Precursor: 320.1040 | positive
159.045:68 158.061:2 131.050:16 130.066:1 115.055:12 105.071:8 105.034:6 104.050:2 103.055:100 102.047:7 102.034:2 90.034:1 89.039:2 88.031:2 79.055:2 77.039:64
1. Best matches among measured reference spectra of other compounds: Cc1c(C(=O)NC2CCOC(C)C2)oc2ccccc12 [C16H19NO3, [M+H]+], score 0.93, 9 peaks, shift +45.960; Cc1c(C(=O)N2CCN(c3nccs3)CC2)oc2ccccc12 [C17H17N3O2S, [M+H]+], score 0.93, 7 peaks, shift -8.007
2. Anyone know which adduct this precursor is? [M+H]+
3. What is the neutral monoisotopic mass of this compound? 319.0957
4. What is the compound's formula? C18H13N3O3
5. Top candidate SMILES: Cc1c(C(=O)Nc2nonc2-c2ccccc2)oc2ccccc12
6. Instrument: Bruker timsTOF Pro 2
7. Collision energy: 60 eV
8. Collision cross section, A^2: 171.9
